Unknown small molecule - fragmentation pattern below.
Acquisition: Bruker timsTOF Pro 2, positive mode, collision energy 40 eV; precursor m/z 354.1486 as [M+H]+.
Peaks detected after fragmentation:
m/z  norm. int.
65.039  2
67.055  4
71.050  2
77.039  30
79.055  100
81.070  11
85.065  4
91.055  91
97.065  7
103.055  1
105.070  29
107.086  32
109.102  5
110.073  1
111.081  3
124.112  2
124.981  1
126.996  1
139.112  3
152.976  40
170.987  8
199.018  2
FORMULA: C16H23N3O4S
SMILES: CCOC(=O)Nc1scnc1C(=O)NC1C(C)C(OC)C12CCC2
